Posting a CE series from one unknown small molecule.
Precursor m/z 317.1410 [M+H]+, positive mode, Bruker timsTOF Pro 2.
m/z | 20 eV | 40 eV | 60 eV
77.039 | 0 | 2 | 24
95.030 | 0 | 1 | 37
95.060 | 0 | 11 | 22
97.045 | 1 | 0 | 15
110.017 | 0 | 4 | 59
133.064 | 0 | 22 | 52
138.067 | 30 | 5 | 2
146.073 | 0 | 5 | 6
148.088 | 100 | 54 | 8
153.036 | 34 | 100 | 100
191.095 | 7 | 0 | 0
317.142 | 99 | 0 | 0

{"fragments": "153.036 C8H6FO2+, 97.045 C6H6F+, 95.030 C6H4F+, 77.039 C6H5+", "formula": "C16H17FN4O2", "name": "6-[1-(2-fluoro-4-methoxybenzoyl)pyrrolidin-2-yl]pyridazin-3-amine", "smiles": "COc1ccc(C(=O)N2CCCC2c2ccc(N)nn2)c(F)c1"}
